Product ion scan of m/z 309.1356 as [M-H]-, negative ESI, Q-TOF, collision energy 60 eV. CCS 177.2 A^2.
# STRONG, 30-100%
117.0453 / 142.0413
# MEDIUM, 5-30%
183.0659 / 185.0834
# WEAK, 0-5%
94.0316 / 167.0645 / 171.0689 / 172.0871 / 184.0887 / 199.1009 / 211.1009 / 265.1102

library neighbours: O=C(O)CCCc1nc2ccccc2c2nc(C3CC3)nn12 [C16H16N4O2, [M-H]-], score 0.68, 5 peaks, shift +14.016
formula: C17H18N4O2
smiles: c1coc(CNc2nc(N3CCOCC3)nc3ccccc23)c1
